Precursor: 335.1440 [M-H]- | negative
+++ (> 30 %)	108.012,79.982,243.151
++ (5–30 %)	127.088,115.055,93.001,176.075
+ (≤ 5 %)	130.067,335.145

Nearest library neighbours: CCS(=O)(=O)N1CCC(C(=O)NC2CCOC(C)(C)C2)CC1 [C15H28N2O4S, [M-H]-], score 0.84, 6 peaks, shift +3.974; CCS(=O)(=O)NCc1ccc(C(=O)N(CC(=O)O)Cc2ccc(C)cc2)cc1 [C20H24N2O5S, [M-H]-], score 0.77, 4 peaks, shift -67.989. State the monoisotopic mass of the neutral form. 336.1508. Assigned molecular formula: C17H24N2O3S. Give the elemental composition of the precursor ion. C17H23N2O3S-. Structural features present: amide, sulfonamide, benzene ring, piperidine. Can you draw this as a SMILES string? CCS(=O)(=O)N1CCC(C(=O)NC2CCc3ccccc32)CC1. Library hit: N-(2,3-dihydro-1H-inden-1-yl)-1-(ethanesulfonyl)piperidine-4-carboxamide. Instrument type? Bruker timsTOF Pro 2. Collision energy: 40 eV. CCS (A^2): 178.3.
